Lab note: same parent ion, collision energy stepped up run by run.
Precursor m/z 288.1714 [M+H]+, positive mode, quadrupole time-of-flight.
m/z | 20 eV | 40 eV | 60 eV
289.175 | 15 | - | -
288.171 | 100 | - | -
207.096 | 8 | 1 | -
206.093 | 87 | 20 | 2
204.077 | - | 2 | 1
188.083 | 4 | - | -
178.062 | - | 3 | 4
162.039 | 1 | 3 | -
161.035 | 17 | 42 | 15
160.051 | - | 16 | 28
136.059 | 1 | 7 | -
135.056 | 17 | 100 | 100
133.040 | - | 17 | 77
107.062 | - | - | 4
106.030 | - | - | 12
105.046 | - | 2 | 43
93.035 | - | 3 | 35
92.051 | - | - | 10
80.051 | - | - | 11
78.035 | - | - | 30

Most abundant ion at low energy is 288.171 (C16H22N3O2+); at high energy it is 135.056 (C7H7N2O+).
fragments	206.093 C10H12N3O2+; 161.035 C8H5N2O2+; 160.051 C8H6N3O+; 135.056 C7H7N2O+; 133.040 C7H5N2O+; 105.046 C6H5N2+; 93.035 C6H5O+; 80.051 C5H6N+
formula	C16H21N3O2
smiles	CCN(C(=O)c1ccc2oc(N)nc2c1)C1CCCCC1
